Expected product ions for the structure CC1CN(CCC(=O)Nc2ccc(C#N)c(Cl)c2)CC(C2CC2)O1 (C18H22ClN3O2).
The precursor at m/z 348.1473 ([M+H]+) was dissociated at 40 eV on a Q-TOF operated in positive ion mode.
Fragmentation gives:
[94.066,35] C6H8N+
[96.082,94] C6H10N+
[100.076,42] C5H10NO+
[124.113,112] C8H14N+
[136.113,50] C9H14N+
[151.007,34] C7H4ClN2+
[154.123,999] C9H16NO+
[179.001,84] C8H4ClN2O+
CCS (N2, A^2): 193.8
